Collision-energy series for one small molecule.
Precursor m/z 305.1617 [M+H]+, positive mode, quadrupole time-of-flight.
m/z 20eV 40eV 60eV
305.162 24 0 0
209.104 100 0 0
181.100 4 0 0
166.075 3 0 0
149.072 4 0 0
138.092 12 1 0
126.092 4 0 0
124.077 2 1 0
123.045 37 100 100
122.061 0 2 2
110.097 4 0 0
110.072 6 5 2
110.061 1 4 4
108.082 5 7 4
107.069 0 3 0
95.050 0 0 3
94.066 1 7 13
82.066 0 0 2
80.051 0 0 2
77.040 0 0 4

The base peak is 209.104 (C9H13N4O2+) when the collision energy is low and 123.045 (C7H7O2+) when it is high.
fragments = 209.104 C9H13N4O2+, 138.092 C8H12NO+, 123.045 C7H7O2+, 94.066 C6H8N+
formula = C15H20N4O3
smiles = COC1CN(C(=O)c2oc(C)cc2C)CC1c1cn(C)nn1
